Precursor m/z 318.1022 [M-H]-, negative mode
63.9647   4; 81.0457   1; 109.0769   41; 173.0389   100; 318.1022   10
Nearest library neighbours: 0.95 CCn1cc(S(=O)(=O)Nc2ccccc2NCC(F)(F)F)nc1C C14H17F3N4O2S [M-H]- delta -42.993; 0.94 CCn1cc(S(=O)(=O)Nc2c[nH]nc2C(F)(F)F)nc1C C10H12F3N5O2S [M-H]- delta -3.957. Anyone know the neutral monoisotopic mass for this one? 319.1103. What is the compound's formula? C14H17N5O2S. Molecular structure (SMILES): Cc1nc2cc(NS(=O)(=O)c3cn(CC)c(C)n3)ccc2[nH]1. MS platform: Bruker timsTOF Pro 2. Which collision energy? stepped 20/40/60 eV. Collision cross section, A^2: 165.2.
